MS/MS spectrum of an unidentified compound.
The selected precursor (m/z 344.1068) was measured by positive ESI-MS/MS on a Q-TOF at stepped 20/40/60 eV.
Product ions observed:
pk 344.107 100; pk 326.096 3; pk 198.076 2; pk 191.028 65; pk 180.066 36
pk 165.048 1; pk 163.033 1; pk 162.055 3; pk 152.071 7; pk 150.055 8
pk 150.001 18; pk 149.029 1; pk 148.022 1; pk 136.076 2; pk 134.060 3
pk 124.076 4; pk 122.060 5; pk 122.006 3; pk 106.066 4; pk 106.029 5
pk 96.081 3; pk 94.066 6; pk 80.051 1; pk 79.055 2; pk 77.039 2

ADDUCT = [M+H]+
FORMULA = C17H17N3O3S
SMILES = Cc1nc2ccc(NC(=O)c3coc(C4CCOCC4)n3)cc2s1
